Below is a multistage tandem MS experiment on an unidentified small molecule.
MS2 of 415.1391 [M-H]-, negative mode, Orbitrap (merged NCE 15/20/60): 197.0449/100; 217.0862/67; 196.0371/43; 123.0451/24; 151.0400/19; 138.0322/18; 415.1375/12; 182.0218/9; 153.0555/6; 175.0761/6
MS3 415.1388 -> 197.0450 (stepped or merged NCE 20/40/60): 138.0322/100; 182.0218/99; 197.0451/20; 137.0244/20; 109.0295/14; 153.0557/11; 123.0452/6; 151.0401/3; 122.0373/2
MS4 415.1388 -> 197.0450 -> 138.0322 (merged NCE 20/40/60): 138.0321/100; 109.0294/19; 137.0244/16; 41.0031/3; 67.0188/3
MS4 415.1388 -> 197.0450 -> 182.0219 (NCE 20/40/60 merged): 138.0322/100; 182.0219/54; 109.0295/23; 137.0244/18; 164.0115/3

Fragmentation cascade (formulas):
C22H23O8- -(C13H14O3)-> C9H9O5- -(C2H3O2)-> C7H6O3-
C22H23O8- -(C13H14O3)-> C9H9O5- -(CH3)-> C8H6O5-
FORMULA	C22H24O8
SMILES	CC=CC1=CC2=C(CO1)C(=O)C(C)(O)C(OC(=O)c1c(O)cc(OC)c(O)c1C)C2
